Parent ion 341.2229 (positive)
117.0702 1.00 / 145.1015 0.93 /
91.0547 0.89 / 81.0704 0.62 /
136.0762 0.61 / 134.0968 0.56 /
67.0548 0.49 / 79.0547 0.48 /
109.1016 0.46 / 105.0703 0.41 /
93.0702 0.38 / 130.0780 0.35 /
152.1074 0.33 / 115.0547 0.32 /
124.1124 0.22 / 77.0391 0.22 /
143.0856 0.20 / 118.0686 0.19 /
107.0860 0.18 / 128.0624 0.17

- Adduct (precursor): [M+H]+
- Molecular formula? C21H28N2O2
- Interpreted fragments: 145.1015 C11H13+; 136.0762 C8H10NO+; 117.0702 C9H9+; 91.0547 C7H7+; 81.0704 C6H9+
- Fingerprint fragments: 91.0547 = benzyl/tropylium
- Annotated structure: O=C1CC(C(=O)NCC2CCc3ccccc3C2)C2CCCCC2N1
- Instrument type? Bruker timsTOF Pro 2
- Which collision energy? 60 eV
- Collision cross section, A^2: 181.0
